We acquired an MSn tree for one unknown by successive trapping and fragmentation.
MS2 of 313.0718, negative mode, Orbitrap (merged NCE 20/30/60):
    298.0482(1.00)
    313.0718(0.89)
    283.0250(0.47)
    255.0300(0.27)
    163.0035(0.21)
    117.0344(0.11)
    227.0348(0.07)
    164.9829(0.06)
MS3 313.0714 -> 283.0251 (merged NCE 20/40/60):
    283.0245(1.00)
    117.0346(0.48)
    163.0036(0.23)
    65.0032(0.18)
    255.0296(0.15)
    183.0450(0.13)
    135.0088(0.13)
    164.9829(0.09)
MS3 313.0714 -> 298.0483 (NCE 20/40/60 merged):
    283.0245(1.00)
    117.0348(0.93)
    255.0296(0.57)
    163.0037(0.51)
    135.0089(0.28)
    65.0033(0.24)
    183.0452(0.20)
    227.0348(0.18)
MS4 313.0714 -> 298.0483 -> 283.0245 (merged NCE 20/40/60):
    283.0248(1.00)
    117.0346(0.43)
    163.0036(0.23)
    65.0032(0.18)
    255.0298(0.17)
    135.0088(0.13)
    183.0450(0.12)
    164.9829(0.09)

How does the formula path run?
C17H13O6- -(C2H6)-> C15H7O6-
C17H13O6- -(CH3)-> C16H10O6- -(CH3)-> C15H7O6-
adduct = [M-H]-
formula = C17H14O6
np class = Shikimates and Phenylpropanoids; Flavonoids
smiles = COc1ccc(-c2cc(=O)c3c(O)c(OC)c(O)cc3o2)cc1
name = Pectolinarigenin
main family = Asteraceae
